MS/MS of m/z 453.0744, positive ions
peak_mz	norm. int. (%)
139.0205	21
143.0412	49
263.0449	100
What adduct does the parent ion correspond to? [M+H]+. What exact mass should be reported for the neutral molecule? 452.0676. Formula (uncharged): C20H18F2N2O4S2. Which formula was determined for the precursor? C20H19F2N2O4S2+. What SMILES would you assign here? Cc1ccc(S(=O)(=O)Nc2cc(F)c(F)cc2NS(=O)(=O)c2ccc(C)cc2)cc1. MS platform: Orbitrap ID-X. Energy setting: merged NCE 15/20/60.
